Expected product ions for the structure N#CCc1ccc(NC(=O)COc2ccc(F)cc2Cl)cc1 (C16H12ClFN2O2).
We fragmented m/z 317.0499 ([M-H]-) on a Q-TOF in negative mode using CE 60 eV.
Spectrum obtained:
strong (>30%): 89.004 [C6HO-] 109.009 [C6H2FO-] 144.987 [C6H3ClFO-]
